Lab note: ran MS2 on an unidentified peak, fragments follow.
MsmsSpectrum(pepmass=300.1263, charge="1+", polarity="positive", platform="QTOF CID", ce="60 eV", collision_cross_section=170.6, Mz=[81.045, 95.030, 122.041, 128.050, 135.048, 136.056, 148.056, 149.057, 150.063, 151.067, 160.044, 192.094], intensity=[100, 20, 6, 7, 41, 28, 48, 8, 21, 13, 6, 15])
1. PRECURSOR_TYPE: [M+H]+
2. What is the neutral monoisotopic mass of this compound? 299.1182
3. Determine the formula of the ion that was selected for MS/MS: C15H15FN5O+
4. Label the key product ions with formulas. 192.094 C10H11FN3+; 95.030 C6H4F+; 81.045 C4H5N2+
5. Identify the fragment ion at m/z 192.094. C10H11FN3+
6. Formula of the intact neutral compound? C15H14FN5O
7. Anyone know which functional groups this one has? amide, benzene ring, pyrazole, aryl fluoride
8. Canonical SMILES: Cc1cc(NC(=O)Cc2ccn[nH]2)nn1-c1cccc(F)c1
